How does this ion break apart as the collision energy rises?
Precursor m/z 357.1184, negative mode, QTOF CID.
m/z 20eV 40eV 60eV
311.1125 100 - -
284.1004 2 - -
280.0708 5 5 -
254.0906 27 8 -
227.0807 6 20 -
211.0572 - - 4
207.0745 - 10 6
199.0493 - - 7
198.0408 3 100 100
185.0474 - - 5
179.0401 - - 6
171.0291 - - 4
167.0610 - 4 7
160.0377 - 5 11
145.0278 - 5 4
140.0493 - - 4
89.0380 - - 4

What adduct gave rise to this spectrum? [M+HCOO]-
Main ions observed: 311.1125 C14H14F3N4O-, 254.0906 C12H11F3N3-, 227.0807 C11H10F3N2-
Give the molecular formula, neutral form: C14H15F3N4O
Top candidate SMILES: CCc1c(NC(=O)NC)cnn1-c1cccc(C(F)(F)F)c1
